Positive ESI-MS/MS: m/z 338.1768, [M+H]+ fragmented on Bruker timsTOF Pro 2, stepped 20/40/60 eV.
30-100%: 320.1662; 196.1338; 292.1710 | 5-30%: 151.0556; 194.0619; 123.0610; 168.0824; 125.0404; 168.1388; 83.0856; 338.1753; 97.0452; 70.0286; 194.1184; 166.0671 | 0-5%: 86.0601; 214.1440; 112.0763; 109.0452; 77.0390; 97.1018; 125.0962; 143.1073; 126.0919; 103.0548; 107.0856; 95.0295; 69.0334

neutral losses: H2O (water) to 320.1662, CH2O2 (formic acid (or H2O + CO)) to 292.1710
formula: C18H24FNO4
groups: carboxylic acid, amide, benzene ring, aryl fluoride
smiles: CC(C)CC(C)(CC(=O)O)C(=O)N1CCOc2cc(F)ccc2C1
name: 3-(8-fluoro-2,3,4,5-tetrahydro-1,4-benzoxazepine-4-carbonyl)-3,5-dimethylhexanoic acid
